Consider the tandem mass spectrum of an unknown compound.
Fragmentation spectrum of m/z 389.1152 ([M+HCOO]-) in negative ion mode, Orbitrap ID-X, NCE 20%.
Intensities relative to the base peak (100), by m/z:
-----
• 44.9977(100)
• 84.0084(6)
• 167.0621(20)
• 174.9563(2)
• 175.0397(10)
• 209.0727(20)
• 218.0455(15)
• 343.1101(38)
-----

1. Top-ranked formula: C18H17FN2O4
2. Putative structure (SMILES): O=C(NCc1ccc(F)cc1)NCC(O)c1ccc(-c2ccco2)o1
